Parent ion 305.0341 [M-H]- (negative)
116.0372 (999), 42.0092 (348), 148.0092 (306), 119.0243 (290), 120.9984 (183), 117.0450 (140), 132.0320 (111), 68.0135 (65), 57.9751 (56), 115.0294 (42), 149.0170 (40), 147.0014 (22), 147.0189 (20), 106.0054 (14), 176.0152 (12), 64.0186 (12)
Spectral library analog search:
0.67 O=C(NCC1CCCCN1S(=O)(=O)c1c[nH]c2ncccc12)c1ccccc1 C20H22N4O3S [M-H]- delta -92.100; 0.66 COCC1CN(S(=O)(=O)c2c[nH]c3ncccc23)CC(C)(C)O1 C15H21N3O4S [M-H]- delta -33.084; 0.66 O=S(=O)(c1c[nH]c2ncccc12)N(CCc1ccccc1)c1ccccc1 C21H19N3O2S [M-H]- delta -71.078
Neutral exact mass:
306.0423
Neutral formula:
C12H10N4O4S
Chemical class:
Tetrazoles
Compound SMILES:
O=C(O)c1ccc(-n2nnnc2SC2CCOC2=O)cc1
Instrument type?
Orbitrap ID-X
Energy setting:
NCE 60
